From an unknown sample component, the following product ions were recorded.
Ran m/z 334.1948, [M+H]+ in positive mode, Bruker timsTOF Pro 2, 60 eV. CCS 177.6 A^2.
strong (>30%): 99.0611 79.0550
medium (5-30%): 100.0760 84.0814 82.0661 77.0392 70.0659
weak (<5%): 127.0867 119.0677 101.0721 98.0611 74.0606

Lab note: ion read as [M+H]+, so M = 334.1948 - 1.0073 = 333.1875 Da.
Taking C15H25F2N3O3 from the 28 candidates at 10 ppm (+3.4 ppm error, RDBE 4).
Consistent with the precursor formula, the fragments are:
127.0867 C6H11N2O+, loss of C9H15F2NO2
119.0677 C6H9F2+, loss of C9H17N3O3
101.0721 C4H9N2O+, loss of C11H17F2NO2
100.0760 C5H10NO+, loss of C10H16F2N2O2; methylene-morpholinium
99.0611 C6H8F+, loss of C9H18FN3O3
98.0611 C5H8NO+, loss of C10H18F2N2O2
84.0814 C5H10N+, loss of C10H16F2N2O3
82.0661 C5H8N+, loss of C10H18F2N2O3
70.0659 C4H8N+, loss of C11H18F2N2O3
For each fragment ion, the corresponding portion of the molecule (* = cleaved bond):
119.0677 *C1CCCC(F)(F)C1
101.0721 *CN(C)CC(N)=O
100.0760 *CC1CN(*)CCO1
98.0611 *CC1CN(*)CCO1
The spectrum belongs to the C15H25F2N3O3 compound CN(CC(N)=O)CC1CN(C(=O)C2CCCC(F)(F)C2)CCO1.
